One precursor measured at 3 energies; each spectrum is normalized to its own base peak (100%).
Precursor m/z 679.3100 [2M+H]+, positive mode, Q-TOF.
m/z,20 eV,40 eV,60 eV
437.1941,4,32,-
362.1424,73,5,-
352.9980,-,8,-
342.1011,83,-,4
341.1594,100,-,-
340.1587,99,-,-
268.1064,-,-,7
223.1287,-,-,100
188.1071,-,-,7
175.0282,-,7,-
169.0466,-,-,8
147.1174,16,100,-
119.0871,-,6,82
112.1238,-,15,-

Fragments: 340.1587 C17H26NO4S+; 147.1174 C11H15+; 119.0871 C9H11+
Formula: C17H25NO4S
Name: (4-tert-butylphenyl)methyl 2-(1,1-dioxo-1lambda6-thiomorpholin-4-yl)acetate
Smiles: CC(C)(C)c1ccc(COC(=O)CN2CCS(=O)(=O)CC2)cc1
